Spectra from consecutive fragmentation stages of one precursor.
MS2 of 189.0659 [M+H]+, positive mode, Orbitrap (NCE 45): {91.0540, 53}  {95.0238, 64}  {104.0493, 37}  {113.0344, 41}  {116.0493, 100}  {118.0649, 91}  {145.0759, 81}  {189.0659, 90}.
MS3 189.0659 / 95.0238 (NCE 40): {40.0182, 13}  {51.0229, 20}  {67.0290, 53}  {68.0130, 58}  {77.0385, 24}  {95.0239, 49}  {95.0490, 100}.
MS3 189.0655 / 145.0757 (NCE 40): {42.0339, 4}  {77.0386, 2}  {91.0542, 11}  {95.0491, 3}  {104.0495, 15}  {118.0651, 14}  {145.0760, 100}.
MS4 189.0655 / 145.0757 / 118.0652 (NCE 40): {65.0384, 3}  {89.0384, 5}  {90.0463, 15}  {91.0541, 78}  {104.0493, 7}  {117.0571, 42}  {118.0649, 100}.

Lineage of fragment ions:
C10H9N2O2+, minus C6H6O gives C4H3N2O+
C10H9N2O2+, minus CO2 gives C9H9N2+, minus CHN gives C8H8N+
1. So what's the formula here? C10H8N2O2
2. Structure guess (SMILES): O=C(O)c1cncn1-c1ccccc1
